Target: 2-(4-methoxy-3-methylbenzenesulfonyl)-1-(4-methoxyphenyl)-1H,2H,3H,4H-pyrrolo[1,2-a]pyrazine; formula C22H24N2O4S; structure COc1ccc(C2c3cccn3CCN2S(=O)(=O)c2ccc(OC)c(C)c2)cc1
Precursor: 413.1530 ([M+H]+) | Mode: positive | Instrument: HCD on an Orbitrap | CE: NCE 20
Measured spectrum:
413.1522	100	C22H25N2O4S+
121.0645	91	C8H9O+
305.0952	23	C15H17N2O3S+
212.1068	7	C14H14NO+
185.0265	7	C8H9O3S+
227.1176	4	C14H15N2O+
200.1067	2	C13H14NO+
119.0600	2	C7H7N2+
